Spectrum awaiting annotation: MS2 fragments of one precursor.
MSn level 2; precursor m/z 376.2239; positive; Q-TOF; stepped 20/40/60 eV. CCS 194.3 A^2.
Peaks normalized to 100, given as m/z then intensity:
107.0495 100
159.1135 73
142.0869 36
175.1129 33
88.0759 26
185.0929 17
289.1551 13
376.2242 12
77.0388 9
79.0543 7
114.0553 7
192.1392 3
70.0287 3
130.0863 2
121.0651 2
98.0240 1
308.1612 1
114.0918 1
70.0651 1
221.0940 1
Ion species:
[M+H]+
What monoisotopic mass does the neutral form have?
375.2158
m/z 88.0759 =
C4H10NO+
Neutral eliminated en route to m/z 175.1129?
C8H15N3O3
Suggest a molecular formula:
C20H29N3O4
Can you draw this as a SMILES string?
O=C(NCCC(=O)N1CCOCC1)NCc1ccccc1OC1CCCC1
